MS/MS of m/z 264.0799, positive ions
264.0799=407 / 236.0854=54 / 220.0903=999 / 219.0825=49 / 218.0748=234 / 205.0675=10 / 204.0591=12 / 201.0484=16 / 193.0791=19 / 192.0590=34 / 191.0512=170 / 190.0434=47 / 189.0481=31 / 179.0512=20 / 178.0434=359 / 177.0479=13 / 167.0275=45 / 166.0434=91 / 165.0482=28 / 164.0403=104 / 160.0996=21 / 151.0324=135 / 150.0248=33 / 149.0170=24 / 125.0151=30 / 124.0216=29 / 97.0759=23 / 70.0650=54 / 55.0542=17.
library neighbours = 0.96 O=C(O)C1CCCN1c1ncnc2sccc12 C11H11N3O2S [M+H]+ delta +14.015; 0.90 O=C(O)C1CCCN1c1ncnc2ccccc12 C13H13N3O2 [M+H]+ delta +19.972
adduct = [M+H]+
neutral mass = 263.0728
candidate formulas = C12H13N3O2S (-0.9 ppm), C6H12F3N3O5 (-1.1 ppm), C9H17ClF3NS (+1.5 ppm), C20H9N (-3.3 ppm); 16 CHNOPSFCl formulas within 5 ppm
formula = C12H13N3O2S
fragments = 236.0854 C11H14N3OS+; 220.0903 C11H14N3S+; 218.0748 C11H12N3S+; 191.0512 C9H9N3S+; 178.0434 C8H8N3S+; 166.0434 C7H8N3S+; 151.0324 C7H7N2S+; 70.0650 C4H8N+
smiles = Cc1cc2c(N3CCCC3C(=O)O)ncnc2s1
instrument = Orbitrap ID-X
collision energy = 45% (normalized)
